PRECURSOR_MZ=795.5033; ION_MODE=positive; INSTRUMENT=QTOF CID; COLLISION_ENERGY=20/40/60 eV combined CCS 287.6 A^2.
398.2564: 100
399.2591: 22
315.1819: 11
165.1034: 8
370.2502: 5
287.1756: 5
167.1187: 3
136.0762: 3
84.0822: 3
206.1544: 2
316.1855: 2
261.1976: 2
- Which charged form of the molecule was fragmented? [2M+H]+
- Formula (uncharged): C22H31N5O2
- Interpreted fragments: 398.2564 C22H32N5O2+; 315.1819 C17H23N4O2+
- Which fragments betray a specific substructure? 84.0822 = tetrahydropyridinium (piperidine type)
- Which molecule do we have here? 4-{5-methyl-4-[3-(3-phenylpropoxy)pyrrolidine-1-carbonyl]-1H-1,2,3-triazol-1-yl}piperidine
- Proposed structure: Cc1c(C(=O)N2CCC(OCCCc3ccccc3)C2)nnn1C1CCNCC1
